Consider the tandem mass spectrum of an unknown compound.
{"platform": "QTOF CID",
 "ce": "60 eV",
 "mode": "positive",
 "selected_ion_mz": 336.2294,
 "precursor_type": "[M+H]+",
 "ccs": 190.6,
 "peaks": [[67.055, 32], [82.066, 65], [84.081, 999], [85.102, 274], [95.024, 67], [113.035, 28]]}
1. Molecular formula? C18H29N3O3
2. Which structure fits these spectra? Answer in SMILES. CCOC(=O)c1cnn(C2CCN(C(=O)C(C)C(C)(C)C)CC2)c1
